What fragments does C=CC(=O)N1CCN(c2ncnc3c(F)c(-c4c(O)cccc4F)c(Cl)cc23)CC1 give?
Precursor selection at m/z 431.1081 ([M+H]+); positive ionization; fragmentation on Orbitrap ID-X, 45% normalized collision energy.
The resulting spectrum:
m/z:
124.0756, 82.0649, 70.0650, 96.0806, 56.0494, 334.0566, 69.0334, 71.0602, 79.0540, 42.0338, 377.1006, 123.0918, 95.0491, 55.0177, 94.0652
abundance:
100, 25, 23, 15, 13, 11, 8, 8, 6, 6, 5, 5, 5, 4, 4
